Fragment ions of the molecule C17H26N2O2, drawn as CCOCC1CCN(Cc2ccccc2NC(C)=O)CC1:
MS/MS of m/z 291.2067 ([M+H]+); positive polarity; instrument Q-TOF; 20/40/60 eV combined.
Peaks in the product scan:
Peak m/z | Abundance | Ion
:--- | :--- | :---
77.0400 | 4.2 | C6H5+
79.0556 | 3.2 | C6H7+
98.0975 | 12.6 | C6H12N+
106.0663 | 100.0 | C7H8N+
130.0663 | 8.0 | C9H8N+
144.1394 | 20.9 | C8H18NO+
148.0768 | 61.9 | C9H10NO+
291.2076 | 98.8 | C17H27N2O2+
Ion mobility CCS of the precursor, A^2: 171.3
